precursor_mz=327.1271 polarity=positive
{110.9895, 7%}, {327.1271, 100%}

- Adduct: [M+H]+
- Formulas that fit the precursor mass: C16H20ClFN2O2 (+0.3 ppm), C17H18N4OS (-0.9 ppm), C9H20ClFN8S (-1.8 ppm), C13H21ClF2N2O3 (-3.2 ppm), C8H18F4N4O5 (-4.6 ppm); 26 CHNOPSFCl formulas within 5 ppm
- Molecular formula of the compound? C17H18N4OS
- State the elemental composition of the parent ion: C17H19N4OS+
- Can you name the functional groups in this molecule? amide, pyridine, pyrrolidine, thiophene, imidazole
- Translate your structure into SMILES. CCn1c(C2CCN(C(=O)c3ccsc3)C2)nc2cccnc21
- Putative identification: 3-{3-ETHYL-3H-IMIDAZO[4,5-B]PYRIDIN-2-YL}-1-(THIOPHENE-3-CARBONYL)PYRROLIDINE
- Instrument: Orbitrap ID-X
- Energy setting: NCE 20%
